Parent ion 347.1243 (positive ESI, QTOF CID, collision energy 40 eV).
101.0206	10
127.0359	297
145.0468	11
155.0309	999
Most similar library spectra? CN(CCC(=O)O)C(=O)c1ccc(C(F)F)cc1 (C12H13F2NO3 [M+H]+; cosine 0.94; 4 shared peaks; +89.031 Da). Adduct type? [M+H]+. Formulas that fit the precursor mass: C8H20F2N8OS2 (+0.2 ppm), C13H14F4N6O (+1.4 ppm), C10H15F5N6O2 (-1.9 ppm), C15H20F2N2O3S (+2.2 ppm), C13H17F3N6S (-5.0 ppm); 90 CHNOPSFCl formulas within 10 ppm. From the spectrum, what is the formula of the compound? C15H20F2N2O3S. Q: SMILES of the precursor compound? CC(C)NS(=O)(=O)C1CCN(C(=O)c2ccc(C(F)F)cc2)C1.
